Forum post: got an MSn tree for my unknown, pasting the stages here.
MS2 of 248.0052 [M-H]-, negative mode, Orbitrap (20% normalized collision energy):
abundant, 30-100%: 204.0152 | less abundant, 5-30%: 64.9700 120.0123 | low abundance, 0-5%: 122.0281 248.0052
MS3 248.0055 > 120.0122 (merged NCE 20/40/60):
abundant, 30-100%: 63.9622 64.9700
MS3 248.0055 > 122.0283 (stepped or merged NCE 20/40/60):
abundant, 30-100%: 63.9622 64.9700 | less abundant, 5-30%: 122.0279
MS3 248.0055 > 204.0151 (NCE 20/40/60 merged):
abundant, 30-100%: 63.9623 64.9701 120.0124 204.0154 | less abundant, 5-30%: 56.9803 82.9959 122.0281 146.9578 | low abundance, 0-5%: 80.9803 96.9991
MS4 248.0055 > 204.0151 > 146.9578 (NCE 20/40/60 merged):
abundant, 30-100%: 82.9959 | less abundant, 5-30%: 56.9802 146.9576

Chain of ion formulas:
C8H10NO4S2- -(C5H4O2S)-> C3H6NO2S-
C8H10NO4S2- -(C5H2O2S)-> C3H8NO2S-
C8H10NO4S2- -(CO2)-> C7H10NO2S2- -(C3H7N)-> C4H3O2S2-
Formula	C8H11NO4S2
Smiles	S(=O)(=O)(NCCC)c1csc(C(=O)O)c1
